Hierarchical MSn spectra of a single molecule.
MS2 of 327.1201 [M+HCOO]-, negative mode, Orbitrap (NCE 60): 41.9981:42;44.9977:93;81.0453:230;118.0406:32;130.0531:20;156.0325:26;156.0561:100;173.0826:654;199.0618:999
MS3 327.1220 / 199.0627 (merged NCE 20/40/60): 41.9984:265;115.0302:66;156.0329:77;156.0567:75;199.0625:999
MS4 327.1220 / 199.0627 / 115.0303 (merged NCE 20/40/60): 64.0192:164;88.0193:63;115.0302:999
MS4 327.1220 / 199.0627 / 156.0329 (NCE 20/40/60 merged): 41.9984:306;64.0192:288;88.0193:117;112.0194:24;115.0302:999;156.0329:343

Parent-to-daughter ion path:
C15H15N6O3-, minus C5H8N2O2 gives C10H7N4O-, minus CH3N2 gives C9H4N2O-
FORMULA: C14H14N6O
SMILES: c1(C(=O)Nc2cccc(-c3n[nH]c(C)n3)c2)cnn(C)c1
